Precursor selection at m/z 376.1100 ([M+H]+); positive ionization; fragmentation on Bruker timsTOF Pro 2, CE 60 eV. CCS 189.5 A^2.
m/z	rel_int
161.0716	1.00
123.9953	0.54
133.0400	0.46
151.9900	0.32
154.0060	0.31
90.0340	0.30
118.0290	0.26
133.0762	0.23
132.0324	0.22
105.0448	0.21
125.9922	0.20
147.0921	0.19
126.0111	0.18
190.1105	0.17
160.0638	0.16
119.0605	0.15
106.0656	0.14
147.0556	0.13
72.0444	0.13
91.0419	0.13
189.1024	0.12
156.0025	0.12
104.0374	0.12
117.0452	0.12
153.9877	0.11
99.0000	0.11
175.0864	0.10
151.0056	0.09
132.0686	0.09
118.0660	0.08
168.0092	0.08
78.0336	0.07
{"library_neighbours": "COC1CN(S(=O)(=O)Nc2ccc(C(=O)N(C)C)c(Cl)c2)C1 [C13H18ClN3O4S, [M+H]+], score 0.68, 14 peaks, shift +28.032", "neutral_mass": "375.1020", "candidate_formulas": "C16H17F4N3OS (-0.3 ppm), C15H22ClN3O4S (+2.0 ppm), C14H27Cl2NO4S (-2.8 ppm), C19H22NO3PS (-8.2 ppm); 126 CHNOPSFCl formulas within 10 ppm", "formula": "C15H22ClN3O4S", "fragments": "161.0716 C9H9N2O+, 154.0060 C7H5ClNO+, 151.9900 C7H3ClNO+, 123.9953 C6H3ClN+, 90.0340 C6H4N+", "groups": "amide; methoxy; aniline nitrogen; sulfonamide; benzene ring; aryl chloride", "smiles": "CCN(CC)C(=O)c1ccc(NS(=O)(=O)N2CC(OC)C2)cc1Cl"}
